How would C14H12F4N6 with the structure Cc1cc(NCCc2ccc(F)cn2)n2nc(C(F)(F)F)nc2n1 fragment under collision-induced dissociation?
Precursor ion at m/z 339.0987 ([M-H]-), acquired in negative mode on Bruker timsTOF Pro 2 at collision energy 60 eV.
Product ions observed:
66.0084 <6.7>; 91.0294 <4.1>; 110.0406 <30.1>; 119.0361 <8.8>; 133.0515 <100.0>; 151.0236 <66.3>; 158.0472 <6.8>; 160.0628 <84.3>; 161.0605 <2.5>; 175.0227 <14.2>; 200.0185 <4.6>; 216.0504 <5.4>
CCS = 183.5
